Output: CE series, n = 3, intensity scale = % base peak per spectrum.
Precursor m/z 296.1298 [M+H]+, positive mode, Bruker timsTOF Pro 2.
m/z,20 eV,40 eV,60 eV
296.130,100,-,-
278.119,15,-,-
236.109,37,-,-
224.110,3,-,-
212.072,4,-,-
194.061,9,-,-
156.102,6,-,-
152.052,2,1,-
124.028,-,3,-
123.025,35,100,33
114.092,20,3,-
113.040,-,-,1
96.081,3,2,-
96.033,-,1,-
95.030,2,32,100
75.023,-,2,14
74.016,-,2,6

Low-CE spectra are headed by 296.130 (C15H19FNO4+); high-CE spectra are headed by 95.030 (C6H4F+).
Q: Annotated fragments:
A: 278.119 C15H17FNO3+; 236.109 C13H15FNO2+; 123.025 C7H4FO+; 114.092 C6H12NO+; 95.030 C6H4F+; 75.023 C6H3+
Q: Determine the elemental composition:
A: C15H18FNO4
Q: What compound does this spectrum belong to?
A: 3-[1-(3-fluorophenyl)-N-[(oxolan-2-yl)methyl]formamido]propanoic acid
Q: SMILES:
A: O=C(O)CCN(CC1CCCO1)C(=O)c1cccc(F)c1
